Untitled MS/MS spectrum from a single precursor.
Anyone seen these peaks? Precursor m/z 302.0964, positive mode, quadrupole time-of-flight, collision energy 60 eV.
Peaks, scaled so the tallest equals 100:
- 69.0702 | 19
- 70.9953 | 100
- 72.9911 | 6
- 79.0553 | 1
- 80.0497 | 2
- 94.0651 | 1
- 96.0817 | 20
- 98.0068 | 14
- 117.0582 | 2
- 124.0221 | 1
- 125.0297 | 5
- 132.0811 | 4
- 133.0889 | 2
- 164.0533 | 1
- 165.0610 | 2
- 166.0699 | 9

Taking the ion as [M+H]+, the neutral mass is 302.0964 - 1.0073 = 301.0891 Da.
Accurate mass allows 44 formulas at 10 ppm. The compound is C15H15N3O2S (+2.1 ppm, 10 rings plus double bonds).
Taking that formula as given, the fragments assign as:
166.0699 C9H12NS+, loss of C6H4N2O2
125.0297 C6H7NS+, loss of C9H9N2O2
98.0068 C4H4NS+, loss of C11H12N2O2
69.0702 C5H9+, loss of C10H7N3O2S
Record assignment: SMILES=O=c1oc2cccnc2n1Cc1csc(C2CCCC2)n1; formula=C15H15N3O2S
